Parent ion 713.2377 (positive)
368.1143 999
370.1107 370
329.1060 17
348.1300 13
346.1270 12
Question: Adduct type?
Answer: [2M+Na]+
Question: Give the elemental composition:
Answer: C18H20ClN3O2
Question: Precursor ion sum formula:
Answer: C36H40Cl2N6NaO4+
Question: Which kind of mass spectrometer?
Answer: Bruker timsTOF Pro 2
Question: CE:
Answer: stepped 20/40/60 eV
Question: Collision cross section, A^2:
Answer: 250.0
